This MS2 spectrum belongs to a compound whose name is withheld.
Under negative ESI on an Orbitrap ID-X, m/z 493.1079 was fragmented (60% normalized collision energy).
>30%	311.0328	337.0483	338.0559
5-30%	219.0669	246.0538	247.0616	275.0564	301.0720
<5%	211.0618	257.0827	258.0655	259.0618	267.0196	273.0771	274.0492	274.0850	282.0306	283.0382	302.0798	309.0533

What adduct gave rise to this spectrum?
[M+HCOO]-
Suggest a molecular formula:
C24H18ClFN4O2
Structure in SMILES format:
C=CC(=O)Nc1ccc2ncnc(Nc3ccc(OCc4cccc(F)c4)c(Cl)c3)c2c1
Chemical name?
Allitinib
